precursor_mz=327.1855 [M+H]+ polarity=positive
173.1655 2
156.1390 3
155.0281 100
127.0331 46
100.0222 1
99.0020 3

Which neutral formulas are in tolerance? C15H32ClO3P (+1.4 ppm), C15H26N4O2S (+1.8 ppm), C22H27Cl (-5.8 ppm); 29 CHNOPSFCl formulas within 10 ppm
What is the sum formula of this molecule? C15H26N4O2S
What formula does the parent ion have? C15H27N4O2S+
Peak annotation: 155.0281 C6H7N2OS+; 127.0331 C5H7N2S+; 99.0020 C3H3N2S+
In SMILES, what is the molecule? CCNc1ncc(C(=O)NCC2CN(CC(C)C)CCO2)s1
MS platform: Bruker timsTOF Pro 2
Which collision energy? 40 eV
CCS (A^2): 186.8
